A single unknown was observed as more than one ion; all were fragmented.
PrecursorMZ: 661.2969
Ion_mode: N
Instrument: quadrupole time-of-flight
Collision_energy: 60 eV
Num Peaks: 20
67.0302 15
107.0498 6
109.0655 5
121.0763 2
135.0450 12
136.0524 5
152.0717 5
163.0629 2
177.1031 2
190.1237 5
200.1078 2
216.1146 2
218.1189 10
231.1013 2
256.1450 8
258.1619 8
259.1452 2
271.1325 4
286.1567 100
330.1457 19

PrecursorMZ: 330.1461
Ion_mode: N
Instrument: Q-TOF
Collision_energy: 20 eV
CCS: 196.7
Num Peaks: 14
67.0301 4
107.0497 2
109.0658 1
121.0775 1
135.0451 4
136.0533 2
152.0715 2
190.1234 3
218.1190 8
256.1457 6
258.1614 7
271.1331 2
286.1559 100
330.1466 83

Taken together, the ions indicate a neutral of 331.1521 from 661.2969 as [2M-H]-; 331.1534 from 330.1461 as [M-H]-.
- Candidate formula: C17H21N3O4
- What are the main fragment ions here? from the [2M-H]- precursor, 330.1457 C17H20N3O4-; 286.1567 C16H20N3O2-; 218.1189 C13H16NO2-; 135.0450 C8H7O2-; 67.0302 C3H3N2-
- Proposed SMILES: CC(C)c1occc1C(=O)N1CCC(n2cc(C(=O)O)cn2)CC1
